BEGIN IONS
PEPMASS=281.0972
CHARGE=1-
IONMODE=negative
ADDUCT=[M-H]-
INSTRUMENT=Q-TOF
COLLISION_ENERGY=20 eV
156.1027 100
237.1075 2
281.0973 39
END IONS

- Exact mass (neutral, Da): 282.1038
- Molecular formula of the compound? C13H18N2O3S
- MS2 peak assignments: 156.1027 C8H14NO2-
- Please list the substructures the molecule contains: carboxylic acid, amide, thiazole
- Report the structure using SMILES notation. O=C(Cc1cscn1)NC(C(=O)O)C1CCCCC1
